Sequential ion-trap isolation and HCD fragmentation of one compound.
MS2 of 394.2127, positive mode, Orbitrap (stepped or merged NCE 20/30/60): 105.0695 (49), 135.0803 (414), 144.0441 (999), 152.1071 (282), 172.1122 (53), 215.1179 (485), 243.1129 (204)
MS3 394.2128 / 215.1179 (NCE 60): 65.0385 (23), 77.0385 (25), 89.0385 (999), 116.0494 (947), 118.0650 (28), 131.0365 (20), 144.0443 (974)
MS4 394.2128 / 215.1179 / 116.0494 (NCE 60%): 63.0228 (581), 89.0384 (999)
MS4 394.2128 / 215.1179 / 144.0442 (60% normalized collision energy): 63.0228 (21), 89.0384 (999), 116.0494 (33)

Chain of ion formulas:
C23H28N3O3+, minus C10H13NO2 gives C13H15N2O+, minus C5H9NO gives C8H6N+
C23H28N3O3+, minus C10H13NO2 gives C13H15N2O+, minus C4H9N gives C9H6NO+
Name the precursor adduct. [M+H]+
What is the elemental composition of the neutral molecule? C23H27N3O3
SMILES: COc1ccc(CCNC(=O)C(NC(=O)c2cc3ccccc3[nH]2)C(C)C)cc1
Assigned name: EiM08-08651
